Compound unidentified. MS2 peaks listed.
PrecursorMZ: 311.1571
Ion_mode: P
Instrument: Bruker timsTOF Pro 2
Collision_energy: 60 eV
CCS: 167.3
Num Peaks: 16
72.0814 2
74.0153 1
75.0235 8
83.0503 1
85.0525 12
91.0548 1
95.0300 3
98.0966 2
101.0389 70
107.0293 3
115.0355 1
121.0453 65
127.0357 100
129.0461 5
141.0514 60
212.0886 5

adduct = [M+H]+
formula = C16H20F2N2O2
groups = amide, lactam, benzene ring, piperazine, aryl fluoride
smiles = N1CCN(C(=O)CCc2cc(F)ccc2F)C(C(C)C)C1=O
name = 4-[3-(2,5-difluorophenyl)propanoyl]-3-(propan-2-yl)piperazin-2-one
